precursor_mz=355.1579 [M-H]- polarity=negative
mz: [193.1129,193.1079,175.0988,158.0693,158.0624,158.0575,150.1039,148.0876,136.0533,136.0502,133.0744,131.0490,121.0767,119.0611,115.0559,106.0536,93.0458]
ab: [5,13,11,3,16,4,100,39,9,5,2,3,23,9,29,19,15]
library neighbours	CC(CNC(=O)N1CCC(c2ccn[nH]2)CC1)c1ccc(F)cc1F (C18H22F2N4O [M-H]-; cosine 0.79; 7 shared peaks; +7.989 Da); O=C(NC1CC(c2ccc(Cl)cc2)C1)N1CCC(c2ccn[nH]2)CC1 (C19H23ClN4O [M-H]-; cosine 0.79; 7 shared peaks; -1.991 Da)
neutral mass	356.1649
formula	C19H21FN4O2
fragments	193.1079 C9H13N4O-, 175.0988 C9H11N4-, 150.1039 C8H12N3-, 148.0876 C8H10N3-, 121.0767 C7H9N2-, 115.0559 C9H7-, 106.0536 C6H6N2-, 93.0458 C5H5N2-
rdbe	11
smiles	NC(=O)c1c[nH]c(C2CCN(C(=O)C3CC3c3ccccc3F)CC2)n1
instrument	Bruker timsTOF Pro 2
collision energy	60 eV
ccs	195.6
